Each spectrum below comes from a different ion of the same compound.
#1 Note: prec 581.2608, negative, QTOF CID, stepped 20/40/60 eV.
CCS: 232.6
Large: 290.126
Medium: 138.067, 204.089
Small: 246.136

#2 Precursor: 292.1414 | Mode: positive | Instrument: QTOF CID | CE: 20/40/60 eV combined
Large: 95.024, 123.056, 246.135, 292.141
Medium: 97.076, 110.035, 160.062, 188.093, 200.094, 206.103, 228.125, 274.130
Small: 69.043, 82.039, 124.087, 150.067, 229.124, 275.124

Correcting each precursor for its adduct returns 291.1340 from 581.2608 as [2M-H]-; 291.1341 from 292.1414 as [M+H]+.
Which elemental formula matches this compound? C13H17N5O3
MS2 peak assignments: from the [2M-H]- precursor, 290.126 C13H16N5O3-; 204.089 C9H10N5O-; 138.067 C6H8N3O-
Putative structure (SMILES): C(=O)(Nc1ccn(C(C)(C)C(=O)O)n1)c1cnn(CC)c1
